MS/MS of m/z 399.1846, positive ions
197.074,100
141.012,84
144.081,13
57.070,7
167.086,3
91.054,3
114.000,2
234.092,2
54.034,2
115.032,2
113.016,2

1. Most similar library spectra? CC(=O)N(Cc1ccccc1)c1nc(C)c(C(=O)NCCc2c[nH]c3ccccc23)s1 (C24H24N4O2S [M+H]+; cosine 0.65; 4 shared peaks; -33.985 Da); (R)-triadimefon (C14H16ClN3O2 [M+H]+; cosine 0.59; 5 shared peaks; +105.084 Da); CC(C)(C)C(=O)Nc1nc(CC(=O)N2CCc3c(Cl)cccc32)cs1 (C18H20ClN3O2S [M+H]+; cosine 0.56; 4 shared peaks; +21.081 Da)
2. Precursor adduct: [M+H]+
3. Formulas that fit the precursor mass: C21H26N4O2S (-0.8 ppm), C16H21F3N8O (-4.3 ppm), C12H25F2N8O3P (+4.5 ppm); 51 CHNOPSFCl formulas within 5 ppm
4. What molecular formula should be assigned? C21H26N4O2S
5. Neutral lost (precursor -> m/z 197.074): C12H14N2O
6. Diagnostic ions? 57.070 = butyl cation
7. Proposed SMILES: CC(=O)N(CC(C)C)c1nc(C)c(C(=O)NCCc2c[nH]c3ccccc23)s1
8. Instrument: Orbitrap ID-X
9. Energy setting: NCE 60%
